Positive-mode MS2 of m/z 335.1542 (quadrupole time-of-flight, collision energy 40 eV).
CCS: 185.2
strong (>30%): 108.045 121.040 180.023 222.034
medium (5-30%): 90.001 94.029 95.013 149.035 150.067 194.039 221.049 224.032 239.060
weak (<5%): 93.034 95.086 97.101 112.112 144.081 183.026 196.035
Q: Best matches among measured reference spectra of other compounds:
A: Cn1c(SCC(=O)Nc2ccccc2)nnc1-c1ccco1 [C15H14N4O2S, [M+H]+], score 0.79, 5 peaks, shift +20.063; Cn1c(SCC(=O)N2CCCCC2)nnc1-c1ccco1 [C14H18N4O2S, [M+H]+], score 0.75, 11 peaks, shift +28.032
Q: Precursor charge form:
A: [M+H]+
Q: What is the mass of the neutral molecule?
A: 334.1463
Q: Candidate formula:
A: C16H22N4O2S
Q: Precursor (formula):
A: C16H23N4O2S+
Q: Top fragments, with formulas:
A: 222.034 C9H8N3O2S+, 194.039 C8H8N3OS+, 180.023 C7H6N3OS+
Q: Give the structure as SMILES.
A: Cn1c(SCC(=O)NC2CCCCCC2)nnc1-c1ccco1
